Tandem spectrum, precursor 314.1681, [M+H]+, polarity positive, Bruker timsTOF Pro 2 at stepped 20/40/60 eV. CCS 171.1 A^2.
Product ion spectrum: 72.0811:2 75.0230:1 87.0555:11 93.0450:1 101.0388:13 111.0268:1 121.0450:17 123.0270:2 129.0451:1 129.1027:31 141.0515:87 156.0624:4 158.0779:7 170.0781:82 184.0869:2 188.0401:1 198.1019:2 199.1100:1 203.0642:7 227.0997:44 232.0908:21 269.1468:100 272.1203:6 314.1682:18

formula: C15H21F2N3O2
smiles: CC(C)N(CC(N)=O)CC(=O)NCCc1c(F)cccc1F
